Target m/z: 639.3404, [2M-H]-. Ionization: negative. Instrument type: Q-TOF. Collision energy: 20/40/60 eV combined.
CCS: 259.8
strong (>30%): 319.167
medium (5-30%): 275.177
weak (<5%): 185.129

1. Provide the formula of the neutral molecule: C17H24N2O4
2. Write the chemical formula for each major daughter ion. 319.167 C17H23N2O4-; 275.177 C16H23N2O2-; 185.129 C9H17N2O2-
3. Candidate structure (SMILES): CC(C)CC1COCCN1C(=O)NCc1ccc(C(=O)O)cc1
4. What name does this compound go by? 4-({[3-(2-methylpropyl)morpholine-4-carbonyl]amino}methyl)benzoic acid
